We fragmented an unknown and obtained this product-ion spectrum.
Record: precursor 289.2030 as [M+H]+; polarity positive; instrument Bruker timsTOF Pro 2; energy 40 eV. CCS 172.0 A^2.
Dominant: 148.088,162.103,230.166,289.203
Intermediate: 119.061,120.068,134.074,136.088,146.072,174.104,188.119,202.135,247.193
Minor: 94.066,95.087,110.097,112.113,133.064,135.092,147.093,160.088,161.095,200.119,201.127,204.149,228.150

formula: C16H24N4O
groups: amide, aniline nitrogen, piperidine, pyrimidine
smiles: CC(=O)NC(C)C1CCN(c2ccnc(C3CC3)n2)CC1
